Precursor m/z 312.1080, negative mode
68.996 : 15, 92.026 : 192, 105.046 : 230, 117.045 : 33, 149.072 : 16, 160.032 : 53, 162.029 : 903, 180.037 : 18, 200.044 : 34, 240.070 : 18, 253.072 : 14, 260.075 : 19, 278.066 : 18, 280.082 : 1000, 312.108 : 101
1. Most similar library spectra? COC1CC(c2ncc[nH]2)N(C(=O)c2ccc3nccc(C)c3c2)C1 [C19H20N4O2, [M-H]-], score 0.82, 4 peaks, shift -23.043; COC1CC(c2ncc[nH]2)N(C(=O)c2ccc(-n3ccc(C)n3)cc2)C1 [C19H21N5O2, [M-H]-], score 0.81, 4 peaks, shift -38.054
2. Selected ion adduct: [M-H]-
3. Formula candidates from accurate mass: C13H14F3N5O (+0.7 ppm), C15H18ClF2N3 (-1.5 ppm), C18H19NO2S (+5.2 ppm), C15H23NO2S2 (-5.6 ppm), C7H16F5N5O3 (-6.6 ppm); 37 CHNOPSFCl formulas within 10 ppm
4. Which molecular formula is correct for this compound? C13H14F3N5O
5. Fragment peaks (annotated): 280.082 C12H9F3N5-; 200.044 C8H5F3N3-; 162.029 C5H3F3N3-; 117.045 C7H5N2-; 105.046 C6H5N2-; 92.026 C4H2N3-
6. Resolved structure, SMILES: COC1CC(c2ncc[nH]2)N(c2nccc(C(F)(F)F)n2)C1
7. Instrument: Bruker timsTOF Pro 2
8. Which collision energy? 20/40/60 eV combined
9. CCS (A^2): 169.3
